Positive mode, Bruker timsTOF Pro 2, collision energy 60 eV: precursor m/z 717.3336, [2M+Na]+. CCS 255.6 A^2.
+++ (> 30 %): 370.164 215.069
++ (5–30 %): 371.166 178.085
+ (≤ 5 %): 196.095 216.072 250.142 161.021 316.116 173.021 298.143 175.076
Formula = C19H25NO5
Precursor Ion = C38H50N2NaO10+
Smiles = O=C(O)CCN(C(=O)c1ccccc1OCC1CC1)C1CCOCC1
